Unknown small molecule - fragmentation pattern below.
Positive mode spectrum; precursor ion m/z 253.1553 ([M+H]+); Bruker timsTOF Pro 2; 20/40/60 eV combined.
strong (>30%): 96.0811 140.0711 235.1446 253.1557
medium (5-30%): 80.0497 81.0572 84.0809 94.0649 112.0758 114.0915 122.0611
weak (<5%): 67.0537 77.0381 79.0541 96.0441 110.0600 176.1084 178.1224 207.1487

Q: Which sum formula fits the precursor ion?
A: C13H21N2O3+
Q: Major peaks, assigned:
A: 235.1446 C13H19N2O2+; 140.0711 C7H10NO2+; 122.0611 C7H8NO+; 114.0915 C6H12NO+; 112.0758 C6H10NO+; 96.0811 C6H10N+; 94.0649 C6H8N+; 84.0809 C5H10N+
Q: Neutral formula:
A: C13H20N2O3
Q: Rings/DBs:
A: 5
Q: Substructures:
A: amide, lactam, alcohol
Q: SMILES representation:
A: CN1CCC(C(=O)N2CC(O)(C3CC3)C2)CC1=O
Q: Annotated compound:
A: 4-(3-cyclopropyl-3-hydroxyazetidine-1-carbonyl)-1-methylpiperidin-2-one
